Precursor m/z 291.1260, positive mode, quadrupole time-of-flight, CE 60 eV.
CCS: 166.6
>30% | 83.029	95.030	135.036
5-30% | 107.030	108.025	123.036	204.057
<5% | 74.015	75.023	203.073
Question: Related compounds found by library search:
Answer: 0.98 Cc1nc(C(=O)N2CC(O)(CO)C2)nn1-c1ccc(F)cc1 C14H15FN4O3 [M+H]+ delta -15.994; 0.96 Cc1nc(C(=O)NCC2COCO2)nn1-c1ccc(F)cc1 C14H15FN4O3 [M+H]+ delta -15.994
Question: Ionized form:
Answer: [M+H]+
Question: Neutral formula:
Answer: C14H15FN4O2
Question: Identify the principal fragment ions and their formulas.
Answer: 204.057 C10H7FN3O+, 95.030 C6H4F+, 75.023 C6H3+
Question: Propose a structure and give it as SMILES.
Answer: Cc1nc(C(=O)N2CCCOC2)nn1-c1ccc(F)cc1
